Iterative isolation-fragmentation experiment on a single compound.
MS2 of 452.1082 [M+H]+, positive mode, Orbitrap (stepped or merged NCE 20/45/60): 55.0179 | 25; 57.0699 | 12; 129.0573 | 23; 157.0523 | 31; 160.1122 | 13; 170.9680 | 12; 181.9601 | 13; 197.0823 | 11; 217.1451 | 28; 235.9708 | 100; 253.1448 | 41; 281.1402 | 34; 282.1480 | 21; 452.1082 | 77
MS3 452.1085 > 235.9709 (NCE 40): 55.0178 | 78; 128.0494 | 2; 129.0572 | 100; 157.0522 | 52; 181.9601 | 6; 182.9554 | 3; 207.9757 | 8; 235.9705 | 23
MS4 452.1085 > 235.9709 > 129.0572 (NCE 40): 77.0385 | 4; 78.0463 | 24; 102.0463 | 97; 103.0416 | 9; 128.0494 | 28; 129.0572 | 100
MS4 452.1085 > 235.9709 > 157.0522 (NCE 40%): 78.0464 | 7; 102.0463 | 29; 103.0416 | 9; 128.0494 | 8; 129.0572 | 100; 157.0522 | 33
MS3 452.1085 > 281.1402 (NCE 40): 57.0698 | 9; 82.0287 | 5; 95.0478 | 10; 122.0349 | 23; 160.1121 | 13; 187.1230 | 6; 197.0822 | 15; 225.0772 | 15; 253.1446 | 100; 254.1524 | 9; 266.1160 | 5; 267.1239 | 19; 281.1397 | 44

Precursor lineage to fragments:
C22H23BrN5O+ -(C6H6BrN)-> C16H17N4O+
Neutral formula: C22H22BrN5O. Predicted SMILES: CC(C)(C)c1ccc(-c2nc3nc(CNc4ccc(Br)cc4)cc(=O)n3[nH]2)cc1. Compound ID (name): 5-{[(4-BROMOPHENYL)AMINO]METHYL}-2-(4-TERT-BUTYLPHENYL)-4H,7H-[1,2,4]TRIAZOLO[1,5-A]PYRIMIDIN-7-ONE.
